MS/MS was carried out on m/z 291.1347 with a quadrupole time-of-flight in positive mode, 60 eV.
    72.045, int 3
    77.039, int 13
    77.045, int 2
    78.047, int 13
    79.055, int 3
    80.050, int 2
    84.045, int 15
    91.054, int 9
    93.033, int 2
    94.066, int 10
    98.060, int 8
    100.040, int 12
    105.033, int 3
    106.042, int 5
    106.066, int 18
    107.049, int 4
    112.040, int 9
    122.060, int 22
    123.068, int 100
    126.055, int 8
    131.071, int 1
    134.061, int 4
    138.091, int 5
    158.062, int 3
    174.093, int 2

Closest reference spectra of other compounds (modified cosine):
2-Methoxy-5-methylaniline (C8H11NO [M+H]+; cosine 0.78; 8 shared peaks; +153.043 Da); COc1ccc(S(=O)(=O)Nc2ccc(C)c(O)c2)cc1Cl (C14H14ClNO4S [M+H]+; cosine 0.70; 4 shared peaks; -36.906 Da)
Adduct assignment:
[M+H]+
exact_mass_neutral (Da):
290.1267
Which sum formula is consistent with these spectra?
C15H18N2O4
Elemental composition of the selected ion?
C15H19N2O4+
Class-specific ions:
77.039 = phenyl
Structure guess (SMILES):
COc1ccc(C)cc1NC(=O)CCN1C(=O)CCC1=O
